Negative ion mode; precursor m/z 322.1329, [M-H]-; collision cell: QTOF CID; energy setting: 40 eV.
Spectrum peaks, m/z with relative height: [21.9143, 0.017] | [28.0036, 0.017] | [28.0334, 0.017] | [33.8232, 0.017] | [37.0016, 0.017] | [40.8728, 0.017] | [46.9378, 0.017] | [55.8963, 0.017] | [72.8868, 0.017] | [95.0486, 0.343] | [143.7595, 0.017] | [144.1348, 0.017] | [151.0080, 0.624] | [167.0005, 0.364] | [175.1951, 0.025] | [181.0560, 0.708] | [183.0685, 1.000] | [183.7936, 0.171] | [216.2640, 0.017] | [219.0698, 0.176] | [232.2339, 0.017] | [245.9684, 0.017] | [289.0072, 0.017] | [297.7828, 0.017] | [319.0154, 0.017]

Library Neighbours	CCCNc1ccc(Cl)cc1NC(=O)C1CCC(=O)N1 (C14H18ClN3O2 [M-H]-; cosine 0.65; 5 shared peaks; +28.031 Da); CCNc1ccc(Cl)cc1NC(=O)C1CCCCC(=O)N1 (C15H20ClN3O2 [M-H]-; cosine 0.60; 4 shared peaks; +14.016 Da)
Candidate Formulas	C16H22ClN3O2 (+0.4 ppm), C10H22F4N3O2P (+5.0 ppm), C14H18F5N3 (-5.9 ppm), C22H17N3 (-6.4 ppm), C11H19F6N3O (-9.5 ppm); 34 CHNOPSFCl formulas within 10 ppm
Formula	C16H22ClN3O2
Smiles	CCCNc1ccc(Cl)cc1NC(=O)C1CCCCC(=O)N1
